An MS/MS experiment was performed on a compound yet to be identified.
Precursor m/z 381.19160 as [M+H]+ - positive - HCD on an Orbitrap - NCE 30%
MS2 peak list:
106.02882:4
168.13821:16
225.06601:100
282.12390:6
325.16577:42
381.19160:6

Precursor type [M+H]+; M(neutral) = 381.19160 - 1.0073 = 380.1843 Da.
Q: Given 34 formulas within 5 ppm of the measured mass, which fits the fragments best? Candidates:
C11H22F2N10O3 -0.3 ppm, 100%
C16H25ClN8O +0.9 ppm, 100%
C21H24N4O3 -1.4 ppm, 100%
Coverage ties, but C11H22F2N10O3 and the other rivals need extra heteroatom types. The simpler C21H24N4O3 is right (-1.4 ppm; RDBE 12).
Product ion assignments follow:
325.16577 C18H21N4O2+, loss of C3H4O
282.12390 C16H16N3O2+, loss of C5H9NO
225.06601 C13H9N2O2+, loss of C8H16N2O
106.02882 C6H4NO+, loss of C15H21N3O2
Which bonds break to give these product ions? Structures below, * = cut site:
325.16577 *N1CCCN(C(=O)c2cccc(NC(=O)c3cccnc3)c2)CC1
225.06601 *C(=O)c1cccc(NC(=O)c2cccnc2)c1
106.02882 *C(=O)c1cccnc1
Everything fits N1(C(=O)CC)CCCN(C(=O)c2cccc(NC(=O)c3cccnc3)c2)CC1, a C21H24N4O3 molecule.
